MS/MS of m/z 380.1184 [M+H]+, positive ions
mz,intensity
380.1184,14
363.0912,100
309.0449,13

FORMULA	C19H17N5O2S
FRAGMENTS	363.0912 C19H15N4O2S+, 309.0449 C15H9N4O2S+
SMILES	N#Cc1c(N)nc(SCC(N)=O)c(C#N)c1-c1ccc(OCC2CC2)cc1
NAME	BAY 60-6583
INSTRUMENT	Orbitrap ID-X
COLLISION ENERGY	NCE 15
